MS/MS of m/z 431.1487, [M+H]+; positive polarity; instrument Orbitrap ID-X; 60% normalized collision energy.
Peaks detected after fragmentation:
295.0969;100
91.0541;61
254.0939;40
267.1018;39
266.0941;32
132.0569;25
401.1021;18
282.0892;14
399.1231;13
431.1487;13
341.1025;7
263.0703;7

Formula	C26H22O6
Smiles	COc1ccccc1-c1c(C)oc2cc(OCC(=O)OCc3ccccc3)ccc2c1=O
